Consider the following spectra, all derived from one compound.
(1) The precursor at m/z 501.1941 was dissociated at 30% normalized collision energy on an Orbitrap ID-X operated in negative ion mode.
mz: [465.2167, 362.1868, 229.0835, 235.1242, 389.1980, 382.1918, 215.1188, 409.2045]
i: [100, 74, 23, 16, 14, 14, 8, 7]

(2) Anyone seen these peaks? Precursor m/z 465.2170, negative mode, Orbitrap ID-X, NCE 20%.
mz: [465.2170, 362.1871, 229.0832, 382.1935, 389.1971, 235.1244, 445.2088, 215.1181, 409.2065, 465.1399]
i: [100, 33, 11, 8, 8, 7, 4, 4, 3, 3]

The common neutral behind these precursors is 466.2247 from 501.1941 as [M+Cl]-; 466.2243 from 465.2170 as [M-H]-.
{"formula": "C23H27FN8O2", "fragments": "from the [M+Cl]- precursor, 465.2167 C23H26FN8O2-; 229.0835 C10H9N6O-; 215.1188 C13H15N2O-", "smiles": "O=C(Nc1ccc(F)c(NC(=O)C2CCCCC2)c1)C1CCN(c2ccc3nnnn3n2)CC1"}
